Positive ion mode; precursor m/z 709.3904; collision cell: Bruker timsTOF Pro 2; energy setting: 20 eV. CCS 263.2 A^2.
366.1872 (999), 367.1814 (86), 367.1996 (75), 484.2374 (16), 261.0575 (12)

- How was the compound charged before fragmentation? [2M+Na]+
- Determine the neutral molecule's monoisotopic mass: 343.2008
- Determine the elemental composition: C18H25N5O2
